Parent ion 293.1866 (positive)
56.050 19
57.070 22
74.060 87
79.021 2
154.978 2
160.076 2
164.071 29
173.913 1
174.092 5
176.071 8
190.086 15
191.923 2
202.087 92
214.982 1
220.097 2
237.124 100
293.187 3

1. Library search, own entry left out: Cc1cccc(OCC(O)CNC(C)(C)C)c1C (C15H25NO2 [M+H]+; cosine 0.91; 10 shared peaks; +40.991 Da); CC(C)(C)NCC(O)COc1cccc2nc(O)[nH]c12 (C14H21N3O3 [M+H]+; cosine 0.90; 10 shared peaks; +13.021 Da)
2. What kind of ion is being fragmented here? [M+H]+
3. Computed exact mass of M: 292.1787
4. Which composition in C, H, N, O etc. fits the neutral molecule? C16H24N2O3
5. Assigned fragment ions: 237.124 C12H17N2O3+, 202.087 C12H12NO2+, 164.071 C9H10NO2+, 74.060 C3H8NO+, 57.070 C4H9+
6. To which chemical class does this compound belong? Quinolines and derivatives / Hydroquinolines
7. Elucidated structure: c1ccc(OCC(O)CNC(C)(C)C)c2c1NC(=O)CC2
8. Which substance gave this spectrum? Carteolol
9. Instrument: Orbitrap ID-X
10. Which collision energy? NCE 30
